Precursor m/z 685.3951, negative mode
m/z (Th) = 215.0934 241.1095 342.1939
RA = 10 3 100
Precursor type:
[2M-H]-
Monoisotopic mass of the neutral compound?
343.2008
Candidate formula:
C18H25N5O2
Any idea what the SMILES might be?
CCc1cc(=O)[nH]c(-c2ccc(NCCNC(=O)C(C)(C)C)nc2)n1
Name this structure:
N-(2-{[5-(4-ethyl-6-oxo-1,6-dihydropyrimidin-2-yl)pyridin-2-yl]amino}ethyl)-2,2-dimethylpropanamide
Instrument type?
Bruker timsTOF Pro 2
Which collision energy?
60 eV
Collision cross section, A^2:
278.1
